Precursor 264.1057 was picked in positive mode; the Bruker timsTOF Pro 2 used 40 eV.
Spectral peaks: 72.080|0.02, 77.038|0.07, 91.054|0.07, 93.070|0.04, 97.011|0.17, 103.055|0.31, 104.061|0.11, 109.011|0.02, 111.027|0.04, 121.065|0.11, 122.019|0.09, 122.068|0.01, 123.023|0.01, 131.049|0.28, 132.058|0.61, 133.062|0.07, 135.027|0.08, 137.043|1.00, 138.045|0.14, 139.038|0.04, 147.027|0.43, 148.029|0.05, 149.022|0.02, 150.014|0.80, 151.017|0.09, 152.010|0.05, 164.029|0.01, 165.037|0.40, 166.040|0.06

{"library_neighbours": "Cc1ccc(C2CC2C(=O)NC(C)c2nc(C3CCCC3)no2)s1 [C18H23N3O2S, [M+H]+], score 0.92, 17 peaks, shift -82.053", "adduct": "[M+H-NH3]+", "neutral_mass": "280.1245", "formula": "C14H20N2O2S", "fragments": "165.037 C9H9OS+, 150.014 C8H6OS+, 147.027 C9H7S+, 137.043 C8H9S+, 97.011 C5H5S+", "smiles": "Cc1ccc(C2CC2C(=O)NCC(C)(C)C(N)=O)s1"}
